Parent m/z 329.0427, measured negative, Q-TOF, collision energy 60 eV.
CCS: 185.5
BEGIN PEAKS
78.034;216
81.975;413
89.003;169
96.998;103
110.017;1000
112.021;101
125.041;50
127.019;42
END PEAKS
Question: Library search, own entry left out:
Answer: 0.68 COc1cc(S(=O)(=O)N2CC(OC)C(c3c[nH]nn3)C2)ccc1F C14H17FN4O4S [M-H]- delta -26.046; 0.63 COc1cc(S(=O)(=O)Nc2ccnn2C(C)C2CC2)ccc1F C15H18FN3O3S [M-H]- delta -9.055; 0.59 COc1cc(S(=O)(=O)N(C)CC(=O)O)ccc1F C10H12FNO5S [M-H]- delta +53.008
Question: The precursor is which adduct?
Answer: [M-H]-
Question: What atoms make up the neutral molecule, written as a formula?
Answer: C13H15FN2O3S2
Question: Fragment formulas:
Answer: 125.041 C7H6FO-; 110.017 C6H3FO-; 89.003 C6HO-
Question: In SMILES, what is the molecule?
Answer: COc1cc(S(=O)(=O)NCc2nc(C)c(C)s2)ccc1F
